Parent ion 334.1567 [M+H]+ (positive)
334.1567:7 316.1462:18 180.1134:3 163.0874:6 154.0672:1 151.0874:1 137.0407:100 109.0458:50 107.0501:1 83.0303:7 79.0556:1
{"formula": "C17H20FN3O3", "fragments": "316.1462 C17H19FN3O2+, 137.0407 C8H6FO+, 109.0458 C7H6F+", "diagnostic_ions": "109.0458 = fluorobenzyl", "smiles": "Cc1noc(C2CC(O)C(CNC(=O)c3cccc(F)c3C)C2)n1", "instrument": "Bruker timsTOF Pro 2", "collision_energy": "20/40/60 eV combined", "ccs": "179.4"}
